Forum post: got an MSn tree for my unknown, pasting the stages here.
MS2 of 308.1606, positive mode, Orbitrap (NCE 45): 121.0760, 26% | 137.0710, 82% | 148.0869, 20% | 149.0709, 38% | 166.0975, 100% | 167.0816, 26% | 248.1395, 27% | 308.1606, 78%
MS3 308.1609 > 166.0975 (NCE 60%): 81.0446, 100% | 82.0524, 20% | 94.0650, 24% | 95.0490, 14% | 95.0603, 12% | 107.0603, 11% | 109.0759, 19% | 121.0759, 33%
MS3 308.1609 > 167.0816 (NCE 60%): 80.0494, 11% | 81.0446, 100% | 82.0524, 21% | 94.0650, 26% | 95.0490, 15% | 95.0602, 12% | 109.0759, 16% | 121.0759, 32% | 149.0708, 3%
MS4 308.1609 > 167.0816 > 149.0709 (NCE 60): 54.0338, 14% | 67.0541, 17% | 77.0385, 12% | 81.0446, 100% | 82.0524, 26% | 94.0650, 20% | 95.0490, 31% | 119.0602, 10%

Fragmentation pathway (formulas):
C15H22N3O4+ -(C7H10O3)-> C8H12N3O+
{"adduct": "[M+H]+", "formula": "C15H21N3O4", "smiles": "O=C(O)CC1(NC(=O)C2CCc3cncn3C2)CCCOC1"}
